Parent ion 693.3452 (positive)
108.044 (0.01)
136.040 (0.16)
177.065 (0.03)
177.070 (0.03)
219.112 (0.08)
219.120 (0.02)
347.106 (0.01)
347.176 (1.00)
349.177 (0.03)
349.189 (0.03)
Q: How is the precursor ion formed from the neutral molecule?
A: [2M+H]+
Q: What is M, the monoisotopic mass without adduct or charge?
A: 346.1681
Q: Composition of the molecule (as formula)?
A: C22H22N2O2
Q: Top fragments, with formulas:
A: 347.176 C22H23N2O2+, 219.112 C12H15N2O2+, 177.065 C9H9N2O2+, 136.040 C7H6NO2+
Q: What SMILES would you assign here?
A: Cn1ccc(C(=O)N2CCC(c3cccc4ccccc34)CC2)cc1=O
Q: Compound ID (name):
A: 1-methyl-4-[4-(naphthalen-1-yl)piperidine-1-carbonyl]-1,2-dihydropyridin-2-one
Q: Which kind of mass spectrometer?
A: Bruker timsTOF Pro 2
Q: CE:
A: 60 eV
Q: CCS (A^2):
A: 262.0
